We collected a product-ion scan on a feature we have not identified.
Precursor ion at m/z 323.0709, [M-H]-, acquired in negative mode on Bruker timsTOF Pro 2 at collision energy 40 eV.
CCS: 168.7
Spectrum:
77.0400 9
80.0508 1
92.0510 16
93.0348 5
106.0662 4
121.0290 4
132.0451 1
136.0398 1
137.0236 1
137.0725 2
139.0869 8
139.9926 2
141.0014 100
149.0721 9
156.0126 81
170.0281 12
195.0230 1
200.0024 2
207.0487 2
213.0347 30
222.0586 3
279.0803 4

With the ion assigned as [M-H]-, the free molecule has mass 323.0709 + 1.0073 = 324.0782.
Elemental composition C14H16N2O5S (+0.6 ppm, RDBE 8), picked from 89 formulas within 10 ppm.
Annotated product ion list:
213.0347 C8H9N2O3S-, loss of C6H6O2
170.0281 C7H8NO2S-, loss of C7H7NO3
156.0126 C6H6NO2S-, loss of C8H9NO3
141.0014 C6H5O2S-, loss of C8H10N2O3
139.0869 C7H11N2O-, loss of C7H4O4S
92.0510 C6H6N-, loss of C8H9NO5S
77.0400 C6H5-, loss of C8H10N2O5S
Parts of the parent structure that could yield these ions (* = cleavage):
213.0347 *NC(=O)CNS(=O)(=O)c1ccc(*)cc1
170.0281 *CNS(=O)(=O)c1ccc(*)cc1
156.0126 *NS(=O)(=O)c1ccc(*)cc1
141.0014 *c1ccc(S(*)(=O)=O)cc1
The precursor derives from 4-({[(cyclopent-2-en-1-yl)carbamoyl]methyl}sulfamoyl)benzoic acid (C14H16N2O5S), SMILES O=C(CNS(=O)(=O)c1ccc(C(=O)O)cc1)NC1C=CCC1.
